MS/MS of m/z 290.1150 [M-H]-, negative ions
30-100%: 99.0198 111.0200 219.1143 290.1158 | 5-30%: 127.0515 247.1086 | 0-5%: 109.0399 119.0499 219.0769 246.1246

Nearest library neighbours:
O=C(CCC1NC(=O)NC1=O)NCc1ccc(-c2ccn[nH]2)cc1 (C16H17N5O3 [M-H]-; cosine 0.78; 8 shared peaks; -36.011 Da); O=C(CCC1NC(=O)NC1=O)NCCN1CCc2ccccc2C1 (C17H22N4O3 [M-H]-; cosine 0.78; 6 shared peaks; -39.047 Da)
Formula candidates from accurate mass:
C14H23ClFNS (-0.3 ppm), C14H17N3O4 (+1.3 ppm), C11H21ClF3NO2 (+3.4 ppm), C9H17F4N3O3 (+5.7 ppm), C12H16F3N3O2 (+9.7 ppm); 24 CHNOPSFCl formulas within 10 ppm
Formula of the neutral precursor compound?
C14H17N3O4
Anyone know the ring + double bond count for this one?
8
Write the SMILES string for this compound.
O=C(CCC1NC(=O)NC1=O)NC1CCCc2occc21
Instrument:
Bruker timsTOF Pro 2
Collision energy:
20/40/60 eV combined
CCS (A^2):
169.8
